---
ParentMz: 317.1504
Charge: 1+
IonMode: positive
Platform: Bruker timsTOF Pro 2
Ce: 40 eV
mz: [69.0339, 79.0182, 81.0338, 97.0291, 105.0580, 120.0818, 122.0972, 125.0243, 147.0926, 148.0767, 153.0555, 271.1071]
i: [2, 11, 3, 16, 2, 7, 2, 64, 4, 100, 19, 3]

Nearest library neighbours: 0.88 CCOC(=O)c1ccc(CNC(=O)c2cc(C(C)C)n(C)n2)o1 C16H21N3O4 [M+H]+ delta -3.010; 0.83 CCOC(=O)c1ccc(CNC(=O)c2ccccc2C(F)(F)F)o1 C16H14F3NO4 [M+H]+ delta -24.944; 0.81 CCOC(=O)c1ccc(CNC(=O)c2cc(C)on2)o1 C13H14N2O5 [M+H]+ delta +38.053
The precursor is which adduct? [M+H]+
Formulas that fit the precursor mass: C12H23F3N2O2S (-0.3 ppm), C18H16N6 (-1.6 ppm), C20H19F3 (-2.4 ppm), C17H20N2O4 (+2.6 ppm), C15H22F2N2OS (+3.3 ppm); 45 CHNOPSFCl formulas within 10 ppm
What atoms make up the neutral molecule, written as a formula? C17H20N2O4
What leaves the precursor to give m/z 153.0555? C9H12N2O
SMILES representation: CCOC(=O)c1ccc(CNC(=O)c2ccc(N(C)C)cc2)o1
